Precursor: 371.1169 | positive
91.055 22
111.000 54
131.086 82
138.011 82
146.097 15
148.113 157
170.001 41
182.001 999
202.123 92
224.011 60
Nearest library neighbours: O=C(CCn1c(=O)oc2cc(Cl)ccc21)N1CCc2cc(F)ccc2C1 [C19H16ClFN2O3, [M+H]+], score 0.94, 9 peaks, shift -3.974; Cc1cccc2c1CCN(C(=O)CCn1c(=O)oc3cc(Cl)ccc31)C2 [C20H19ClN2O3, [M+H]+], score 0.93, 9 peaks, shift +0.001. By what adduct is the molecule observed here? [M+H]+. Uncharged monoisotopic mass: 370.1084. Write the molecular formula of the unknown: C20H19ClN2O3. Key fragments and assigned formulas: 224.011 C10H7ClNO3+; 202.123 C13H16NO+; 182.001 C8H5ClNO2+; 170.001 C7H5ClNO2+; 148.113 C10H14N+; 138.011 C7H5ClN+; 131.086 C10H11+. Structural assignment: CC1Cc2ccccc2CN1C(=O)CCn1c(=O)oc2cc(Cl)ccc21. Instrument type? Bruker timsTOF Pro 2. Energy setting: 40 eV. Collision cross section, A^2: 190.4.
